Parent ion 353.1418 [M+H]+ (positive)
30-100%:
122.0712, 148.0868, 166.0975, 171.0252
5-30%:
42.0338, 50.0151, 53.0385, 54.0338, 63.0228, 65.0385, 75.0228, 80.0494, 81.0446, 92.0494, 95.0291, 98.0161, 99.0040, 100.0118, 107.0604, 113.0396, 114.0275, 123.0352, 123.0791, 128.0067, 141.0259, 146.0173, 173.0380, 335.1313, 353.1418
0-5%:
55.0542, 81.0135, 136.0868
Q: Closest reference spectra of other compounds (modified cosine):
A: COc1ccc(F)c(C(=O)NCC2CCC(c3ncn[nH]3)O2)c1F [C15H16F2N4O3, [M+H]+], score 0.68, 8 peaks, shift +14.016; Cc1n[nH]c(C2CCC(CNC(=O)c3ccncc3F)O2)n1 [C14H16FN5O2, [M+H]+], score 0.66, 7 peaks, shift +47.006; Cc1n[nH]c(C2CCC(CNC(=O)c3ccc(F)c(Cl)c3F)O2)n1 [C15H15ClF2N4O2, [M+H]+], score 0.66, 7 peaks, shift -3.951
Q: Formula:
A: C16H18F2N4O3
Q: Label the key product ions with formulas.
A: 171.0252 C8H5F2O2+, 166.0975 C8H12N3O+, 148.0868 C8H10N3+
Q: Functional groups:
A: amide; methoxy; benzene ring; aryl fluoride
Q: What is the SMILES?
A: COc1ccc(F)c(C(=O)NCC2CCC(c3n[nH]c(C)n3)O2)c1F
Q: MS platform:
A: Orbitrap ID-X, MSn scans merged into one pseudo-MS2
Q: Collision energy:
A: stepped or merged NCE 20/30/40/60
